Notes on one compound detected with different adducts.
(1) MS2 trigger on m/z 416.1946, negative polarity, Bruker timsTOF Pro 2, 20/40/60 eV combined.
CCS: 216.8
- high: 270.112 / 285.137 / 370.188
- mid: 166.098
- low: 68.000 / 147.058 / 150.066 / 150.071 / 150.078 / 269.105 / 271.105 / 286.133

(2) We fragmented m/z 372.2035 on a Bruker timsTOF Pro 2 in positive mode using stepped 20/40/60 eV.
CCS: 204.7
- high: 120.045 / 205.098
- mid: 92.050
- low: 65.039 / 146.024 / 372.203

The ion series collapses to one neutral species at 371.1964 from 416.1946 as [M+HCOO]-, 371.1962 from 372.2035 as [M+H]+.
Q: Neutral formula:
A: C19H25N5O3
Q: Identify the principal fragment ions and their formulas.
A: from the [M+H]+ precursor, 205.098 C11H13N2O2+, 146.024 C8H4NO2+, 120.045 C7H6NO+, 92.050 C6H6N+
Q: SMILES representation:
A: c1(C(=O)N2CCC(c3nc(C)no3)CC2)ccc(NC(=O)NC(C)C)cc1
